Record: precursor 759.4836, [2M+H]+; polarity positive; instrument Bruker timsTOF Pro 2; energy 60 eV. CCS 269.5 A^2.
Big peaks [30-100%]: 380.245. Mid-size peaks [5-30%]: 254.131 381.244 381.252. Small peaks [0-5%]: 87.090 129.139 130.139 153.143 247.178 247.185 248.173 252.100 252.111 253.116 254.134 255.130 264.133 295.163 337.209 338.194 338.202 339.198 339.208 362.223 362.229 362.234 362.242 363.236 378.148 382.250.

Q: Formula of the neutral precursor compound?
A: C22H29N5O
Q: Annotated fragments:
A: 380.245 C22H30N5O+, 254.131 C15H16N3O+, 129.139 C7H17N2+
Q: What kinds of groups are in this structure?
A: amide, tertiary amine, benzene ring, piperazine, pyrazole, pyrimidine
Q: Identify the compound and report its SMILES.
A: C(C)(C)N1CCN(C(=O)CCc2c(C)nc3c4ccccc4nn3c2C)CC1
